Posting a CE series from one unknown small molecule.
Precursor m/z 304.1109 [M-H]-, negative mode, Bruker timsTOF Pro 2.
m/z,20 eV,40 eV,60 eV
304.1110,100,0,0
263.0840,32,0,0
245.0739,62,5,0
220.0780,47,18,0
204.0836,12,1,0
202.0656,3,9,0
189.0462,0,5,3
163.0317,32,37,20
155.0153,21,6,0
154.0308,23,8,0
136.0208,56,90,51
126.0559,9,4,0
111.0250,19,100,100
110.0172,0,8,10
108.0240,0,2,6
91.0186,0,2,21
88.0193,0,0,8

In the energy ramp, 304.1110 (C15H15FN3O3-) starts as the base peak and 111.0250 (C6H4FO-) ends as it.
formula: C15H16FN3O3
smiles: Cc1noc(C2CCCCN2C(=O)c2cc(F)ccc2O)n1
